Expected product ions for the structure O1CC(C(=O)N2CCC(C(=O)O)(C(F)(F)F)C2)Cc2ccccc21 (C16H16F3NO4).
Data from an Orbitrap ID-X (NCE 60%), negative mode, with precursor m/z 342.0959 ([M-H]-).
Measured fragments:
41.998 5% "CNO-"; 49.008 2% "C4H-"; 51.024 3% "C4H3-"; 62.988 5%; 68.995 12% "CF3-"; 78.034 39% "C5H4N-"; 91.000 3% "C3HF2O-"; 93.034 3% "C6H5O-"; 98.041 16%; 109.027 8% "C4H4F3-"; 119.050 3% "C8H7O-"; 131.050 100% "C9H7O-"; 132.045 3% "C8H6NO-"; 133.065 38% "C9H9O-"; 147.045 2% "C9H7O2-"; 152.051 4%; 158.061 2% "C10H8NO-"; 159.045 41% "C10H7O2-"
